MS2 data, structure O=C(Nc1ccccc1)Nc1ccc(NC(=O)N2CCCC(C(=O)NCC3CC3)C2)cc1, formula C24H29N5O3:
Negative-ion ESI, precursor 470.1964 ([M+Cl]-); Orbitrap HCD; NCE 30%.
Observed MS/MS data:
DOMINANT [> 30 %]: 181.1348 [C10H17N2O-] / 315.1828 [C17H23N4O2-]
INTERMEDIATE [5–30 %]: 133.0410 [C7H5N2O-] / 252.0783 [C14H10N3O2-] / 341.1620 [C18H21N4O3-]
MINOR [≤ 5 %]: 434.2203 [C24H28N5O3-]
